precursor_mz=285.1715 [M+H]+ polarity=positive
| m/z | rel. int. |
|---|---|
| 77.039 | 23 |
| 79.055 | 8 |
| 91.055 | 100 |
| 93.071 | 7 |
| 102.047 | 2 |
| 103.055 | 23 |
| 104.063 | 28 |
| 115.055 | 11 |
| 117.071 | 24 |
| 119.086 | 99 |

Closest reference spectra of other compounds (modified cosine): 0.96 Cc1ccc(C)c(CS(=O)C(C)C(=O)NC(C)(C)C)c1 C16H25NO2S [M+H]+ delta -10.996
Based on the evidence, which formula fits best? C16H20N4O
What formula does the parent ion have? C16H21N4O+
Structural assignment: Cc1ccc(CN(C(=O)c2n[nH]nc2C)C2CC2)cc1C
Instrument: Bruker timsTOF Pro 2
Which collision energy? 60 eV
Collision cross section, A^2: 168.4
